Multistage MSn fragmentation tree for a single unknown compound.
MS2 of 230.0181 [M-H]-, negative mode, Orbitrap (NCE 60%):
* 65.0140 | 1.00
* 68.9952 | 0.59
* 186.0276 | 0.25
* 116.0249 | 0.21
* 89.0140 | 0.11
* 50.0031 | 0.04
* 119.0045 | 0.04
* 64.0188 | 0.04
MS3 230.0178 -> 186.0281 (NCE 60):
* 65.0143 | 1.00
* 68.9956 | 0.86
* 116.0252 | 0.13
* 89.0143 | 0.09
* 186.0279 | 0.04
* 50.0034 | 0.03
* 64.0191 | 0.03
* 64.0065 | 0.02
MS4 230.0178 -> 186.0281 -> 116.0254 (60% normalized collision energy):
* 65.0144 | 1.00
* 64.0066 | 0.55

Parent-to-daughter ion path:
C8H3F3N3O2- -(CO2)-> C7H3F3N3- -(CHF3)-> C6H2N3-
Question: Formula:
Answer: C8H4F3N3O2
Question: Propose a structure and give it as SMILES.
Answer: O=C(O)c1cc2nccc(C(F)(F)F)n2n1
